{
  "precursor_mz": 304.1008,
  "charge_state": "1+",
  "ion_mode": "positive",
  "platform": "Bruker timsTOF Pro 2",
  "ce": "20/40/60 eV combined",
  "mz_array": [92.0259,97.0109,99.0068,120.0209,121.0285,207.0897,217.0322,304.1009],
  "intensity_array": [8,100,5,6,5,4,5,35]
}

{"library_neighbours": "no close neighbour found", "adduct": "[M+H]+", "formula": "C16H17NO3S", "precursor_ion": "C16H18NO3S+", "fragments": "217.0322 C12H9O2S+; 207.0897 C11H13NO3+; 121.0285 C7H5O2+; 120.0209 C7H4O2+; 97.0109 C5H5S+; 92.0259 C6H4O+", "rdbe": "9", "smiles": "O=C(c1cccc(OCc2cccs2)c1)N1CCC(O)C1"}
